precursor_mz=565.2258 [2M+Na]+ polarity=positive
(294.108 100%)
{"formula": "C12H13N7O", "instrument": "Bruker timsTOF Pro 2", "collision_energy": "stepped 20/40/60 eV", "ccs": "245.4"}
